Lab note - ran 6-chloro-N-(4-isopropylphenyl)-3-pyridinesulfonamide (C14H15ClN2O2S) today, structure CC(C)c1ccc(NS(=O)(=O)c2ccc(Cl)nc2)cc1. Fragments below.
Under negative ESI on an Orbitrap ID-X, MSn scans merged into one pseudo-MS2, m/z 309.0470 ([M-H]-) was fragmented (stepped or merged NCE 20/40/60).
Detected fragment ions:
strong (>30%): 118.0663 [C8H8N-] 134.0976 [C9H12N-] 293.0154 [C13H10ClN2O2S-] 309.0470 [C14H14ClN2O2S-]
medium (5-30%): 111.9960 [C5H3ClN-] 117.0585 [C8H7N-] 133.0897 [C9H11N-] 175.9576 [C5H3ClNO2S-] 229.0535
weak (<5%): 127.9908 132.0821 [C9H10N-] 294.0233 [C13H11ClN2O2S-]
